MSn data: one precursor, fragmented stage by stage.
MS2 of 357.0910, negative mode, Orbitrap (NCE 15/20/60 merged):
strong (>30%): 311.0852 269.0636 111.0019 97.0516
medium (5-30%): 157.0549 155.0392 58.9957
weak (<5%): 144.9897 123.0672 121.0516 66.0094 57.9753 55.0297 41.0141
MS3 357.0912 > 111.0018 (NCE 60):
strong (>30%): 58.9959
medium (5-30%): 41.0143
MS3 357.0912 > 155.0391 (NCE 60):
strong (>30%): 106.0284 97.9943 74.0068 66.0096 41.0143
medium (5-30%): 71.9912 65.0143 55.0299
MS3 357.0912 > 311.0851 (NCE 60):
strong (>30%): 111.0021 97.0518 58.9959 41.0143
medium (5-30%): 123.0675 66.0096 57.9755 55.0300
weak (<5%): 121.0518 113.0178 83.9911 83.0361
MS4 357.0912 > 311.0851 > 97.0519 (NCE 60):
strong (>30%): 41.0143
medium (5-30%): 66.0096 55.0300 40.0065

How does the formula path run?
C11H17N8O2S2- -(C7H14N6O2S)-> C4H3N2S-
C11H17N8O2S2- -(C6H10N4O2S)-> C5H7N4S-
C11H17N8O2S2- -(CH2O2)-> C10H15N8S2- -(C7H10N4S2)-> C3H5N4-
ADDUCT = [M+HCOO]-
FORMULA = C10H16N8S2
SMILES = CN=C(NC#N)NCCSCc1csc(N=C(N)N)n1
NAME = Tiotidine
